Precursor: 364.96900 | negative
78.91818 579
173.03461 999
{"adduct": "[M+Cl]-", "formula": "C15H11BrN2O2", "groups": "amide; lactam; benzene ring; aryl bromide", "smiles": "C1(=O)Cc2cc(NC(=O)c3ccc(Br)cc3)ccc2N1", "instrument": "Orbitrap ID-X", "collision_energy": "60% (normalized)"}
